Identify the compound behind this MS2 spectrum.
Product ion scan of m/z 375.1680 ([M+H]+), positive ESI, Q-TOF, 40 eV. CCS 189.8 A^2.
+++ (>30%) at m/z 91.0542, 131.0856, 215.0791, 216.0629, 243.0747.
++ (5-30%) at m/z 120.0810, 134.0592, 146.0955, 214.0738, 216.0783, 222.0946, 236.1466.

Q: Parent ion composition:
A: C21H22F3N2O+
Q: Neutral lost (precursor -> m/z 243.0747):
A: C10H12
Q: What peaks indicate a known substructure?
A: 91.0542 = benzyl/tropylium
Q: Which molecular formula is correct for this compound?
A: C21H21F3N2O
Q: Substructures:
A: amide; tertiary amine; benzene ring; trifluoromethyl
Q: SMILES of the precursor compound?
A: O=C(Nc1cccc2c1CN(CC(F)(F)F)C2)C(c1ccccc1)C1CC1
